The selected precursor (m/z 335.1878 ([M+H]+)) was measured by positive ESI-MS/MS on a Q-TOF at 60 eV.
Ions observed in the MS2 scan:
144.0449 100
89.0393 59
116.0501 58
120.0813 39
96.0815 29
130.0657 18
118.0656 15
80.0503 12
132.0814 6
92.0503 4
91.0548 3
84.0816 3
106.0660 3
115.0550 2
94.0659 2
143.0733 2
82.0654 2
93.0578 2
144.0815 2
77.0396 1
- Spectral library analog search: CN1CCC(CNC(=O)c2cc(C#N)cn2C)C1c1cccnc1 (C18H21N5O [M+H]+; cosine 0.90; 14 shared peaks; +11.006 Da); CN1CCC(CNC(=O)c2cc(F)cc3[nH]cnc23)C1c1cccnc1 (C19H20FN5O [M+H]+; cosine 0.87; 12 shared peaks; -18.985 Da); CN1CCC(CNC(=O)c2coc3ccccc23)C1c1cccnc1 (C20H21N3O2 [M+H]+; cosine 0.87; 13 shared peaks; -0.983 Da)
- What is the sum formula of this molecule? C20H22N4O
- Assign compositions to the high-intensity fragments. 144.0449 C9H6NO+, 130.0657 C9H8N+, 120.0813 C8H10N+, 118.0656 C8H8N+, 116.0501 C8H6N+, 96.0815 C6H10N+, 89.0393 C7H5+, 80.0503 C5H6N+
- Substructures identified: amide; tertiary amine; benzene ring; pyridine; indole; pyrrolidine
- Please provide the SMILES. CN1CCC(CNC(=O)c2cc3ccccc3[nH]2)C1c1cccnc1
